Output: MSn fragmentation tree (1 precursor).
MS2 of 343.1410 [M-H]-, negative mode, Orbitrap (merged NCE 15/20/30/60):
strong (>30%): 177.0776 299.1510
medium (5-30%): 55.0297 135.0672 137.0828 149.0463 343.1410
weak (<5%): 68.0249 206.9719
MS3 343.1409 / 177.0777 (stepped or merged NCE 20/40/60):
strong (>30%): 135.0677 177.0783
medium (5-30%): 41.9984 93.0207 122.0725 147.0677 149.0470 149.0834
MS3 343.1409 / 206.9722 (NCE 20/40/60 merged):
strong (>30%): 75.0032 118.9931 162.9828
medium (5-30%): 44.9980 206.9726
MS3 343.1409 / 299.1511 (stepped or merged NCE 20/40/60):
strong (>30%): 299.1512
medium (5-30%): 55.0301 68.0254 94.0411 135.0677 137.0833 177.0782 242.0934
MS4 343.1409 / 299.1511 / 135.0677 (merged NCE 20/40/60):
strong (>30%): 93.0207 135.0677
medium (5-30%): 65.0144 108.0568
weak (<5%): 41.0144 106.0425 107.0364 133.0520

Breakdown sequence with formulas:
C17H19N4O4-, minus C9H10O3 gives C8H9N4O-
C17H19N4O4-, minus CO2 gives C16H19N4O2-, minus C10H12O2 gives C6H7N4-
Question: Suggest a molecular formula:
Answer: C17H20N4O4
Question: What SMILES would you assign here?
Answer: O=C(c1cc(C(=O)O)c(OC)cc1C)N1CCCC1c1nncn1C
